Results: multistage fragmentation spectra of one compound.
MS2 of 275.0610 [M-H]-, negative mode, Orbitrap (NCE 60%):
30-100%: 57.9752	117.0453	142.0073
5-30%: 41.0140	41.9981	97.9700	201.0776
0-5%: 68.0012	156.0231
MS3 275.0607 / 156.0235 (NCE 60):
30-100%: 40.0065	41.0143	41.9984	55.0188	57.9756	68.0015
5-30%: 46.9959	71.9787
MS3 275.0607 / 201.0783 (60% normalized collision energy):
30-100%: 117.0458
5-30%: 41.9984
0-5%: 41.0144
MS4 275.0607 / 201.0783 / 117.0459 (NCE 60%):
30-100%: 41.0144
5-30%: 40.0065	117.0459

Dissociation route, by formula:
C12H11N4O2S-, minus C7H5NO gives C5H6N3OS-
FORMULA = C12H12N4O2S
SMILES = S(CC(=O)Nc1ccccc1)c1nc(=O)c(C)n[nH]1
